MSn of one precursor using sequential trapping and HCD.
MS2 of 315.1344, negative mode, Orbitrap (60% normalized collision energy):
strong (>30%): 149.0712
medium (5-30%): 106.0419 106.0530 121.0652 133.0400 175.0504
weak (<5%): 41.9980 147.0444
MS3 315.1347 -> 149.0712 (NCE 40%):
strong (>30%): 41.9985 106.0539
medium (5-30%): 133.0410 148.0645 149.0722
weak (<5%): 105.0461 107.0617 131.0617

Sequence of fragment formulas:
C17H19N2O4- -(C9H10O3)-> C8H9N2O-
What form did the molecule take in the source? [M-H]-
Provide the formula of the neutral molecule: C17H20N2O4
Give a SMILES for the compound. CC(=O)Nc1ccc(NC(=O)C2CC(C)=CCC2C(=O)O)cc1
Q: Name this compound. 6-[(4-acetamidophenyl)carbamoyl]-4-methylcyclohex-3-ene-1-carboxylic acid
